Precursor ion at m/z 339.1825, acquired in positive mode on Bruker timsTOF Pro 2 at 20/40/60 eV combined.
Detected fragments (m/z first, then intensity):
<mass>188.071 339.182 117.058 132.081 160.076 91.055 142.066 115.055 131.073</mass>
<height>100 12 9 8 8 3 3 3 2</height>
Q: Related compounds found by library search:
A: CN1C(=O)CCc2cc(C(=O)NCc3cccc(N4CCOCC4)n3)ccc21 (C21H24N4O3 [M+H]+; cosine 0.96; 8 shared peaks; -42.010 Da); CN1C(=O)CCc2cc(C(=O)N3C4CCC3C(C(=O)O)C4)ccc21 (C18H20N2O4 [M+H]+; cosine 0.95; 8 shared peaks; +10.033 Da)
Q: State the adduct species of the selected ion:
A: [M+H]+
Q: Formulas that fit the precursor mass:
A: C19H22N4O2 (+2.8 ppm), C14H23ClN8 (+5.3 ppm), C14H28FN2O4P (-5.5 ppm), C18H26O6 (+6.8 ppm), C16H28F2O3S (+7.4 ppm); 37 CHNOPSFCl formulas within 10 ppm
Q: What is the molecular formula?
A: C19H22N4O2
Q: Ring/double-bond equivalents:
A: 11
Q: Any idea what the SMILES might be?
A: Cc1ccc(NC(=O)c2ccc3c(c2)CCC(=O)N3C)c(N(C)C)n1
